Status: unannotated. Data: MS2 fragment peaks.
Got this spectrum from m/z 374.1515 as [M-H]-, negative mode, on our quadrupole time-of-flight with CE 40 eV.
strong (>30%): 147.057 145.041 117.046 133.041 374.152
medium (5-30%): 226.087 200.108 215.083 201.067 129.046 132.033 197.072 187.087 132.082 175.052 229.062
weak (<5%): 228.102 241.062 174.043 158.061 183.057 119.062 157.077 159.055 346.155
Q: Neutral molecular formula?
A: C22H21N3O3
Q: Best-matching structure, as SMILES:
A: O=C1CN(C(=O)C2CC(=O)N(c3ccc4c(c3)CCC4)C2)c2ccccc2N1
